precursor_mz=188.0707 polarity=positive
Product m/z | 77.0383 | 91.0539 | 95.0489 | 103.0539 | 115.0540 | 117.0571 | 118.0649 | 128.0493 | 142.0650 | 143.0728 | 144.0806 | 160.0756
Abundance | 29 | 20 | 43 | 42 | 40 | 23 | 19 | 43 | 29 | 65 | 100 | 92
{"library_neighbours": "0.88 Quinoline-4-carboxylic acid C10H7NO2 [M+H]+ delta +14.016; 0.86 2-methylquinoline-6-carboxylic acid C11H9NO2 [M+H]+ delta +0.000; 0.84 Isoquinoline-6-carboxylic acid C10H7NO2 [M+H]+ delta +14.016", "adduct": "[M+H]+", "candidate_formulas": "C11H9NO2 (+0.5 ppm), C6H12F3NS (-4.4 ppm)", "formula": "C11H9NO2", "fragments": "160.0756 C10H10NO+; 144.0806 C10H10N+; 143.0728 C10H9N+; 142.0650 C10H8N+; 128.0493 C9H6N+; 77.0383 C6H5+", "neutral_losses": "CO (carbon monoxide) to 160.0756, CO2 (carbon dioxide) to 144.0806, CH2O2 (formic acid (or H2O + CO)) to 142.0650", "diagnostic_ions": "77.0383 = phenyl", "smiles": "Cc1cc(C(=O)O)c2ccccc2n1", "instrument": "Orbitrap ID-X", "collision_energy": "NCE 60%"}
